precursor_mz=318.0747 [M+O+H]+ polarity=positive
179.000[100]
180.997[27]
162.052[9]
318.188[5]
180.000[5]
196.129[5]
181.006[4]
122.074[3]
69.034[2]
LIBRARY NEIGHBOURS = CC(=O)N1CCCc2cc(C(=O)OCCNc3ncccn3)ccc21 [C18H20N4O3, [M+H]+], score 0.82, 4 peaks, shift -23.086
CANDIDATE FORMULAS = C9H17FNO7P (-0.5 ppm), C14H12ClN5O (-1.8 ppm), C20H9F2N (+7.3 ppm), C9H20NO6PS (-7.9 ppm); 50 CHNOPSFCl formulas within 10 ppm
FORMULA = C14H12ClN5O
FRAGMENTS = 179.000 C8H4ClN2O+
RDBE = 11
SMILES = O=C(c1cnn2cccc(Cl)c12)N1CCc2nc[nH]c2C1
INSTRUMENT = Bruker timsTOF Pro 2
COLLISION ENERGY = 20 eV
CCS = 172.4
